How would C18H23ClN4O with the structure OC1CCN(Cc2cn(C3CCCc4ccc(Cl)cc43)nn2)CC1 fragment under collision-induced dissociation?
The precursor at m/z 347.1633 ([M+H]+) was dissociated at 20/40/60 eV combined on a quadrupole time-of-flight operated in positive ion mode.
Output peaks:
S [over 30%]: 130.078 [C10H10+], 165.047 [C10H10Cl+], 183.124 [C8H15N4O+], 347.164 [C18H24ClN4O+]. M [5 to 30%]: 94.066 [C6H8N+], 111.092, 114.092 [C6H12NO+], 115.054 [C9H7+], 125.016 [C7H6Cl+], 128.062 [C10H8+], 129.070 [C10H9+], 137.108, 155.118. W [up to 5%]: 82.066 [C5H8N+], 83.061, 120.081.
Ion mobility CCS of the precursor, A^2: 189.7
